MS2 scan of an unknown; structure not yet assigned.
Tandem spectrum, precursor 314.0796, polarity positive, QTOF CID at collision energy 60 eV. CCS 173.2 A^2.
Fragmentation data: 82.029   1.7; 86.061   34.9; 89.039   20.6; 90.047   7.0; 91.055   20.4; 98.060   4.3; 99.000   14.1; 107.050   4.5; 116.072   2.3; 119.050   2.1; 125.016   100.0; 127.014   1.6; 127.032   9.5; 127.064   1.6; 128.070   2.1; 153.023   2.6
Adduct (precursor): [M+H]+
Determine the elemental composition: C14H16ClNO5
Proposed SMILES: Cc1cc(OCC(=O)N2CCOC(C(=O)O)C2)ccc1Cl
